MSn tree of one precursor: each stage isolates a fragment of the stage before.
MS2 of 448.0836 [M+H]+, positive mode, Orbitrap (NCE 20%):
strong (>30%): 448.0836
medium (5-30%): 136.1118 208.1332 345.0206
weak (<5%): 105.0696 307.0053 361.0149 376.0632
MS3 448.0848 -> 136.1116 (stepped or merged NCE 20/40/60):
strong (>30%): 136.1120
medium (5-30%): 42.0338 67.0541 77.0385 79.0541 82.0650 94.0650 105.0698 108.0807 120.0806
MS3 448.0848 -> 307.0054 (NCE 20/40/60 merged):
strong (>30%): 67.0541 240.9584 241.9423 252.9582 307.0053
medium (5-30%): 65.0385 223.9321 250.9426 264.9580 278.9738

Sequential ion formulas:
C18H22BrF3N3O2+ -(C9H8BrF3N2O2)-> C9H14N+
C18H22BrF3N3O2+ -(C7H11NO2)-> C11H11BrF3N2+
Which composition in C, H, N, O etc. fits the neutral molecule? C18H21BrF3N3O2
Proposed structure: CC1OC2(CC3CCC(C2)N3c2ncc(C(F)(F)F)cc2Br)CN(C)C1=O
